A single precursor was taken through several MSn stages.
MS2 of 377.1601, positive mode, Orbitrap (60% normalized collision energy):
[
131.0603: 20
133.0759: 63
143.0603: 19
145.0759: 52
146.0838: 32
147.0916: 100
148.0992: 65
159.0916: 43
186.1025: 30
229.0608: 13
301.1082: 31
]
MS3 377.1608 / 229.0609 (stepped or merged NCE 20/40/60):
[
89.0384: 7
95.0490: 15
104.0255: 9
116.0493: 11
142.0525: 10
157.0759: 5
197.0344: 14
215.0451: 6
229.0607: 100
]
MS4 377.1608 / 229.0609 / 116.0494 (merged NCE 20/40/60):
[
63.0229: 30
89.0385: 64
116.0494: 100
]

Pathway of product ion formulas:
C21H21N4O3+, minus C9H12N2 gives C12H9N2O3+, minus C4H3NO3 gives C8H6N+
- Determine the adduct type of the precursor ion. [M+H]+
- What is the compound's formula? C21H20N4O3
- Identify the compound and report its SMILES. COC(=O)c1cc(C(=O)N2CCN(C)c3ccccc32)n(-c2ccccc2)n1
